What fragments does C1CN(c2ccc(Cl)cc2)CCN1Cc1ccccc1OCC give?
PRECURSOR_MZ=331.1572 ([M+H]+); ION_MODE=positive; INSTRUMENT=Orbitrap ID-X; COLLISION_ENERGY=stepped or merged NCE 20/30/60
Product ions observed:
| m/z | rel. int. |
|---|---|
| 79.0539 | 3 |
| 91.0539 | 51 |
| 98.0961 | 3 |
| 105.0695 | 3 |
| 107.0488 | 10 |
| 107.0853 | 16 |
| 109.0645 | 9 |
| 115.0538 | 2 |
| 117.0696 | 4 |
| 119.0600 | 5 |
| 135.0803 | 100 |
| 195.0684 | 3 |
| 331.1565 | 37 |
